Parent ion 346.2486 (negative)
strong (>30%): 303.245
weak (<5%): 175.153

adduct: [M-H]-
neutral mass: 347.2573
candidate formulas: C16H29N9 (+3.7 ppm), C20H33N3O2 (-4.0 ppm), C17H34FN3O3 (-7.3 ppm), C15H33N5O4 (+7.6 ppm), C19H38ClNO2 (-9.3 ppm); 10 CHNOPSFCl formulas within 10 ppm
formula: C20H33N3O2
fragments: 303.245 C19H31N2O-
smiles: Cc1cc(C(C)(C)C)cc(C)c1CCNC(=O)C(NC(N)=O)C(C)C
instrument: Bruker timsTOF Pro 2
collision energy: 20 eV
ccs: 200.7
